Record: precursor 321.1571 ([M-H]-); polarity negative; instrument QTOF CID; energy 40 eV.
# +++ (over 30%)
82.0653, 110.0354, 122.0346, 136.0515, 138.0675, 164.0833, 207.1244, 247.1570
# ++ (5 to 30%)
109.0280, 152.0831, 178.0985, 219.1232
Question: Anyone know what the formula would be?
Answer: C15H22N4O4
Question: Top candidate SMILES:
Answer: CCOc1cc(N2CCN(C3(C(=O)O)CCOC3)CC2)ncn1
Question: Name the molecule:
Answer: 3-[4-(6-ethoxypyrimidin-4-yl)piperazin-1-yl]oxolane-3-carboxylic acid
